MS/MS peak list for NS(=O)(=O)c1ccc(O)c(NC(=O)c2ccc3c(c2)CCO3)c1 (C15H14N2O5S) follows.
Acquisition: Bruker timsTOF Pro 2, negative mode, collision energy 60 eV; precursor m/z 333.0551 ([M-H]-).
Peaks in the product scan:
[77.965, 0.25], [107.038, 0.12], [108.021, 0.05], [108.048, 0.02], [117.023, 0.04], [118.030, 0.09], [118.042, 0.17], [119.050, 0.11], [133.017, 0.21], [134.025, 1.00], [144.046, 0.36], [169.991, 0.03], [213.000, 0.02], [235.065, 0.14], [236.072, 0.16], [253.073, 0.03]
